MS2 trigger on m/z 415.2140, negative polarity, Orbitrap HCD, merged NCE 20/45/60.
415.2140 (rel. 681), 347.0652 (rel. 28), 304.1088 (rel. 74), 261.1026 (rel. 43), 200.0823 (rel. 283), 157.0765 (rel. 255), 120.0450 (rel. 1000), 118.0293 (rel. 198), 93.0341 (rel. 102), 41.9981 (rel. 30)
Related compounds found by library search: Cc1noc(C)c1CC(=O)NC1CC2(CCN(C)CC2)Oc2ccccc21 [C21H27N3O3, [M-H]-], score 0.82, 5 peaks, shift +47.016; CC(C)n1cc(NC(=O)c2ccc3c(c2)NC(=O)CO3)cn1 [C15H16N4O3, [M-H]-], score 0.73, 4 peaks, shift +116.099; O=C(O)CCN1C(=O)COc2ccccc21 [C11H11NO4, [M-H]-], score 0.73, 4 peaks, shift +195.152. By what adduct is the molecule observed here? [M-H]-. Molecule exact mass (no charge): 416.2212. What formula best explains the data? C25H28N4O2. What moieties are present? amide, tertiary amine, benzene ring, piperidine, imidazole. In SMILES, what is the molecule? Cc1[nH]c(-c2ccccc2)nc1C(=O)NC1CC2(CCN(C)CC2)Oc2ccccc21.
